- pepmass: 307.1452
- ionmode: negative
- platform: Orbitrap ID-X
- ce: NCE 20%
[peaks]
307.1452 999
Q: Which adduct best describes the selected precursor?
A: [M-H]-
Q: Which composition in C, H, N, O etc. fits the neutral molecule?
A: C19H20N2O2
